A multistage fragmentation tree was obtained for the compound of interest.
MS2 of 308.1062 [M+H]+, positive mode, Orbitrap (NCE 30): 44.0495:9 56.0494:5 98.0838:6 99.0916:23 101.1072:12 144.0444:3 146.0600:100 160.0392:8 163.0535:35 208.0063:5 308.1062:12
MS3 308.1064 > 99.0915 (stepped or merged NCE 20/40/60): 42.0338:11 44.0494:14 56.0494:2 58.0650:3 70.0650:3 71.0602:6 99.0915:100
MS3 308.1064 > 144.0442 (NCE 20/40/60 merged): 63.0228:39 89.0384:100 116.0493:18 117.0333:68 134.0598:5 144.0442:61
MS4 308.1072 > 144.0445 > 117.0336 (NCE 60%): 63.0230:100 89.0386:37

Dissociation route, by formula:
C14H18N3O3S+ -(C9H7NO3S)-> C5H11N2+
C14H18N3O3S+ -(C5H12N2O2S)-> C9H6NO+ -(CHN)-> C8H5O+
FORMULA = C14H17N3O3S
SMILES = O=c1[nH]ccc2c(S(=O)(=O)N3CCCNCC3)cccc12
NAME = Hydroxyfasudil
